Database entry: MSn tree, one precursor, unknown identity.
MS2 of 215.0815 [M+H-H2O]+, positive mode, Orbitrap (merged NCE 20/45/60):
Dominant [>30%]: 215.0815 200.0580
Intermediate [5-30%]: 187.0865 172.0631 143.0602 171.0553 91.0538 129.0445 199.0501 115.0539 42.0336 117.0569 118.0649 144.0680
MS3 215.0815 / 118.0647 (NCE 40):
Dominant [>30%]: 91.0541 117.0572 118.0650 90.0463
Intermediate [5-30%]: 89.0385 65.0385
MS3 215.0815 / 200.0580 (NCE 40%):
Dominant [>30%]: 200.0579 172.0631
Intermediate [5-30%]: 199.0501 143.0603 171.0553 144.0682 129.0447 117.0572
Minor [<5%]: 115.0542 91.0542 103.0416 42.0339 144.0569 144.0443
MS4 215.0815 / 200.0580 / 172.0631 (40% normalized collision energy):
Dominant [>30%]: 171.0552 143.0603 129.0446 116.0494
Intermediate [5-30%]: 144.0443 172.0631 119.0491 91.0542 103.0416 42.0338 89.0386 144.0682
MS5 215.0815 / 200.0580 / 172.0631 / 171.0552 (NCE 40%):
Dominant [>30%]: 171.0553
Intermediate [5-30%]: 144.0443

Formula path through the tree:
C12H11N2O2+, minus CH3 gives C11H8N2O2+, minus CO gives C10H8N2O+, minus H gives C10H7N2O+
Formula	C12H12N2O3
Smiles	COc1ccccc1-c1nn(C)cc1C(=O)O
